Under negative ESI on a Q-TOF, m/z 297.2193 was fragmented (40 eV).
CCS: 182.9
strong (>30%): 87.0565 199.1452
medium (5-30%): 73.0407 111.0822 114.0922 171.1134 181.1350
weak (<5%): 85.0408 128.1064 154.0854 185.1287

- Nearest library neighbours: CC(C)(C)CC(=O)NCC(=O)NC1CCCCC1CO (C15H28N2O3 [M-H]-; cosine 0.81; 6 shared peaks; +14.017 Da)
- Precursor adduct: [M-H]-
- What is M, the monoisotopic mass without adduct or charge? 298.2256
- Candidate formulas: C16H30N2O3 (+3.1 ppm), C14H27FN6 (-5.2 ppm), C16H30F4 (-6.0 ppm), C9H27FN8O2 (+8.3 ppm), C11H28F2N6O (-9.0 ppm)
- Formula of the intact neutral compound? C16H30N2O3
- Loss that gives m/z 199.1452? C6H10O
- Connectivity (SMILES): C(CC(C)C)C(=O)NCC(=O)NCC1(O)CCCCCC1
